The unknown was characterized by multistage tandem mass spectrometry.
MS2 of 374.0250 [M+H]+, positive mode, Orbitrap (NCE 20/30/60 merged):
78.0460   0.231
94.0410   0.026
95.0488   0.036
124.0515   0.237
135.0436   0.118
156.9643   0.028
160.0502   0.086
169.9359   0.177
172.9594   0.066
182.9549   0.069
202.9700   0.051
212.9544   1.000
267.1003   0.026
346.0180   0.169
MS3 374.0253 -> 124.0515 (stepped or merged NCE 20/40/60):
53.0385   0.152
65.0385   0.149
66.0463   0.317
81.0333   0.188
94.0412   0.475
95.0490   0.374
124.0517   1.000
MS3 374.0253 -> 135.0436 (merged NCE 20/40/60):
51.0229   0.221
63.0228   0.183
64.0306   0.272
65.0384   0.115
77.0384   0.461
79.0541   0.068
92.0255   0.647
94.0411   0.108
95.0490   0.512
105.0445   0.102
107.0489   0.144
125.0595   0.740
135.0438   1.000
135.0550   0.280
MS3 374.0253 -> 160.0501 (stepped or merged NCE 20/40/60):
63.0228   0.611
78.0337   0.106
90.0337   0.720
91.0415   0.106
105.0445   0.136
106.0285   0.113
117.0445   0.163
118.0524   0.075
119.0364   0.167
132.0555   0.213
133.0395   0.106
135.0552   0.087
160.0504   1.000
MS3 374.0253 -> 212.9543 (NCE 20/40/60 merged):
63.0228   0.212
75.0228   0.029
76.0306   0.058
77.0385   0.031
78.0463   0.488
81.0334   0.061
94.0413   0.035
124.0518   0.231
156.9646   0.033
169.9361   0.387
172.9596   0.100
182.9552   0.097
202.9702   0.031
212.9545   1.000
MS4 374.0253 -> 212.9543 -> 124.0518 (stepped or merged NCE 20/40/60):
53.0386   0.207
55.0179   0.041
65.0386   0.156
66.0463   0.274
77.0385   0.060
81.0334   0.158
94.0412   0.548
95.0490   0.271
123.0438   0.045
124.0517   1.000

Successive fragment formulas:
C15H13BrN5O2+ -(C7H6BrN5)-> C8H7O2+
C15H13BrN5O2+ -(C7H7N5)-> C8H6BrO2+
{"formula": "C15H12BrN5O2", "smiles": "COc1ccc(Br)c(C(=O)Nc2cccc(-c3nn[nH]n3)c2)c1", "name": "2-bromo-5-methoxy-N-[3-(1H-1,2,3,4-tetrazol-5-yl)phenyl]benzamide"}
